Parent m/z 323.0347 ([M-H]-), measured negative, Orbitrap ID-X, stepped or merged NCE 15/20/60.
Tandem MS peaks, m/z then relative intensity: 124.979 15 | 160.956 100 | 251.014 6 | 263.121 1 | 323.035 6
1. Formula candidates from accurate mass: C10H16ClF3O4S (+3.0 ppm), C9H16F3O5PS (+3.6 ppm), C15H14Cl2N2O2 (-3.9 ppm); 59 CHNOPSFCl formulas within 5 ppm
2. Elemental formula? C15H14Cl2N2O2
3. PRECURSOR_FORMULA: C15H13Cl2N2O2-
4. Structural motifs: amide; benzene ring; pyridine; aryl chloride
5. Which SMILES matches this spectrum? CC(Oc1ccc(Cl)cc1Cl)C(=O)NCc1ccncc1
